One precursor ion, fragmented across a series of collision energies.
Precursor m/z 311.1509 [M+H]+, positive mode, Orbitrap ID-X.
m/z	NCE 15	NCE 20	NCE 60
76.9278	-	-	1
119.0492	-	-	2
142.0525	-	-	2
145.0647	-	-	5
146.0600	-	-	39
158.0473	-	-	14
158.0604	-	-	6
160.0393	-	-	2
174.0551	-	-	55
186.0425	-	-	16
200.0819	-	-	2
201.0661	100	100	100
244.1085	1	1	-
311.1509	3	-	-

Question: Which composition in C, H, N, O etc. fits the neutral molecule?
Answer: C17H18N4O2
Question: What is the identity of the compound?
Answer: 3-(4-methoxyphenyl)-N-[2-(1H-pyrrol-1-yl)ethyl]-1H-pyrazole-4-carboxamide
Question: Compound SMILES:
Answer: c1(-c2[nH]ncc2C(=O)NCCn2cccc2)ccc(OC)cc1
